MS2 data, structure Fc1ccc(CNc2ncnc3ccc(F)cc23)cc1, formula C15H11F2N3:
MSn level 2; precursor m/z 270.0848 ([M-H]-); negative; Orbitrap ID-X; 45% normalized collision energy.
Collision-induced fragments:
160.0312 100 C8H3FN3-
147.0361 21 C8H4FN2-
149.0516 19 C8H6FN2-
120.0251 18
270.0839 13 C15H10F2N3-
95.0298 7 C6H4F-
243.0730 7
127.0298 6 C8H3N2-
